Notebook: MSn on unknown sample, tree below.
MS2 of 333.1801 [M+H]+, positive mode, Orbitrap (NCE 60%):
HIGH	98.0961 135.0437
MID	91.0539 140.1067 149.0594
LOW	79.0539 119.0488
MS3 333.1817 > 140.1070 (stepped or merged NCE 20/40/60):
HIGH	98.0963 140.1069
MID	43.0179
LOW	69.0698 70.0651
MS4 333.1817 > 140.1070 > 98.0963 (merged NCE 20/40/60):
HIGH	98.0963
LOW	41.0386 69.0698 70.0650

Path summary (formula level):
C18H25N2O4+ -(C10H11NO3)-> C8H14NO+ -(C2H2O)-> C6H12N+
Which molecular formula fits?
C18H24N2O4
Annotated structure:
O=C(C)N1CCC(CNC(=O)CCc2cccc3c2OCO3)CC1
